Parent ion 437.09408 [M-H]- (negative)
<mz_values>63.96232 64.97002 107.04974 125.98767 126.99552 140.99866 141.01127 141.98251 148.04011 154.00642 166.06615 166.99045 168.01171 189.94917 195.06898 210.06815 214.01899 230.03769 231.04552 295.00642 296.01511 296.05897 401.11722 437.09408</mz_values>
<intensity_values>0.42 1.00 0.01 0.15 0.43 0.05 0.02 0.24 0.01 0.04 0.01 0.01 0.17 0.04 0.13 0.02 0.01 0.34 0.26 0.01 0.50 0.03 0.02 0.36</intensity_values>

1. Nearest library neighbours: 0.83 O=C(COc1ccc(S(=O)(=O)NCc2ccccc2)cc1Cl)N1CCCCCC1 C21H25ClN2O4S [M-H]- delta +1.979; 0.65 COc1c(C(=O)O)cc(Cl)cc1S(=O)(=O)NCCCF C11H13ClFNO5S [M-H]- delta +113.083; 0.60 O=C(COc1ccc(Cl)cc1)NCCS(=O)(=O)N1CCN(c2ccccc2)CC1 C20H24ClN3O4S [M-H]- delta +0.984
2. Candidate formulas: C22H20ClN4O2P (+0.3 ppm), C20H23ClN2O5S (-0.6 ppm), C15H26ClF3N2O3S2 (-2.7 ppm), C12H22Cl2F2N6O5 (+3.8 ppm), C18H22ClF3N2O3S (+5.0 ppm); 154 CHNOPSFCl formulas within 5 ppm
3. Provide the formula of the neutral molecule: C20H23ClN2O5S
4. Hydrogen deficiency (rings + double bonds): 10
5. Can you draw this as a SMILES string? c1(S(=O)(=O)NCc2ccccc2)ccc(OCC(=O)NCC2CCCO2)c(Cl)c1
6. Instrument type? Orbitrap ID-X, MSn scans merged into one pseudo-MS2
7. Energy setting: NCE 20/40/45/60 merged
